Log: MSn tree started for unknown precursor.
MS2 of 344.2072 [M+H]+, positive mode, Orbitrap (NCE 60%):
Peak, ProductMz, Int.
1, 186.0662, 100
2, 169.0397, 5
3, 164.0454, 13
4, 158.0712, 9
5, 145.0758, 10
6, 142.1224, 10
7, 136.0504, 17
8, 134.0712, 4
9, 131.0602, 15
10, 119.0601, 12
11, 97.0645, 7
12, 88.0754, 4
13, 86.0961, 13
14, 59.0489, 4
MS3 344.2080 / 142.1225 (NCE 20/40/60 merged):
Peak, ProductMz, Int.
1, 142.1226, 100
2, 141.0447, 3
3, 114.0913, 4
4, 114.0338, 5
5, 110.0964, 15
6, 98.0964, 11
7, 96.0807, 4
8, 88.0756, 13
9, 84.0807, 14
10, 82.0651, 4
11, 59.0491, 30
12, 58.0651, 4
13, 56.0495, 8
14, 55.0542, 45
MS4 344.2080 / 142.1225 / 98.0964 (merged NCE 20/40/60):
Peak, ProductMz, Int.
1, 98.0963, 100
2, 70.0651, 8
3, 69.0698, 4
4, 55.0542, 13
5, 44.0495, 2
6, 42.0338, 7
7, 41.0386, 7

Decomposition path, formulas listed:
C18H26N5O2+, minus C10H10N4O gives C8H16NO+, minus C2H4O gives C6H12N+
formula	C18H25N5O2
smiles	Nc1c(C(=O)NC2CCN(CCOC)CC2)cnn1-c1ccccc1
